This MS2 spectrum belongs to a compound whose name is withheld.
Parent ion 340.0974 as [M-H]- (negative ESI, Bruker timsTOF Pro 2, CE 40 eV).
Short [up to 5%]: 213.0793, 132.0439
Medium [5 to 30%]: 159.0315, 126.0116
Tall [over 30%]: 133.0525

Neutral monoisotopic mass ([M-H]-): 340.0974 + 1.0073 = 341.1047 Da
77 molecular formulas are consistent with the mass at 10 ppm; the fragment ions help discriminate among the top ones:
C10H15F4N7S +0.3 ppm, 100%
C17H16ClN5O +1.0 ppm, 100%
C22H15NO3 -1.5 ppm, 100%
Coverage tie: C17H16ClN5O and C22H15NO3. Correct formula C17H16ClN5O, mass error +1.0 ppm, RDBE 12.
Fragment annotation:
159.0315 C7H3N4O-, loss of C10H12ClN
133.0525 C6H5N4-, loss of C11H10ClNO
126.0116 C6H5ClN-, loss of C11H10N4O
Assigned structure O=C(Nc1nc2cnccc2[nH]1)C1CCN(c2ccccc2Cl)C1; molecular formula C17H16ClN5O.
